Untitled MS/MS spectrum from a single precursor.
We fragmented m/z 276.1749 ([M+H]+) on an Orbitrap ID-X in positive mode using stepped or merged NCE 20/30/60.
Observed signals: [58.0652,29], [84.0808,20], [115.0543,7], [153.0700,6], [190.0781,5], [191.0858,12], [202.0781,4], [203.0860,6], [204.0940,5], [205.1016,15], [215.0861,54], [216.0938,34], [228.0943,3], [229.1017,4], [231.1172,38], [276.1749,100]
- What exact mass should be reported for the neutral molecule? 275.1674
- Any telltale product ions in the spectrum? 58.0652 = dimethyliminium
- Elemental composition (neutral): C20H21N
- Structural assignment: CN(C)CCC=C1c2ccccc2C=Cc2ccccc21
- So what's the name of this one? cyclobenzaprine
